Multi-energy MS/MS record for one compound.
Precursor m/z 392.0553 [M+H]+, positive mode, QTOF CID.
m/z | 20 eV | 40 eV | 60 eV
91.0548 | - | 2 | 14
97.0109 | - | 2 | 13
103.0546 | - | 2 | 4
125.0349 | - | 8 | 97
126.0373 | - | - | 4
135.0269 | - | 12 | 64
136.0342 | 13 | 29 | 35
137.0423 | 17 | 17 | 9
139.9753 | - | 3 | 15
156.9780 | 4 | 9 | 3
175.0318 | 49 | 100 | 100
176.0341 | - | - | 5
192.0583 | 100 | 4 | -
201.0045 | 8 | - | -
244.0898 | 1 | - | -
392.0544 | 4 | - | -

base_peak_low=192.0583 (C6H8F2N3O2+); base_peak_high=175.0318 (C6H5F2N2O2+)
FORMULA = C14H15F2N3O4S2
SMILES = c1csc2c1C(NC(=O)c1cc(OC(F)F)n(C)n1)CC(C)S2(=O)=O
